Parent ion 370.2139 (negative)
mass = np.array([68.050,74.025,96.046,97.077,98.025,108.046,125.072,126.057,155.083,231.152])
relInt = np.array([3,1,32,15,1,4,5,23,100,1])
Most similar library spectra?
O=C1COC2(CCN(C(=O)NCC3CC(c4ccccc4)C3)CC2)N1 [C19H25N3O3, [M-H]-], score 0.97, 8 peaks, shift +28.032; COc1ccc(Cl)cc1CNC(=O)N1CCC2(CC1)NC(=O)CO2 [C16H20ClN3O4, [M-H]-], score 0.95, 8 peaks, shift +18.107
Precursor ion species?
[M-H]-
Possible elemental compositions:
C21H29N3O3 (+0.8 ppm), C14H34FN5OS2 (+6.2 ppm), C14H34N3O6P (+7.1 ppm), C18H33N3O3S (-8.3 ppm); 40 CHNOPSFCl formulas within 10 ppm
What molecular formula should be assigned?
C21H29N3O3
Parent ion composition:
C21H28N3O3-
Label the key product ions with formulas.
155.083 C7H11N2O2-, 126.057 C6H8NO2-, 96.046 C5H6NO-
Assign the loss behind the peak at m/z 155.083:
C14H17NO
Structure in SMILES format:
O=C1COC2(CCN(C(=O)NCC3(Cc4ccccc4)CCCC3)CC2)N1
Instrument:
Bruker timsTOF Pro 2
CE:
40 eV
Collision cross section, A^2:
192.8
